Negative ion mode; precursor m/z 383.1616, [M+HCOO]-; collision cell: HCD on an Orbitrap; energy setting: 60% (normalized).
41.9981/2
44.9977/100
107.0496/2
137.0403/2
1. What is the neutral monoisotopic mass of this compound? 338.1630
2. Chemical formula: C20H22N2O3
3. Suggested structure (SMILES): Cc1ccc(Oc2ccccc2CNC(=O)C2CCNC(=O)C2)cc1
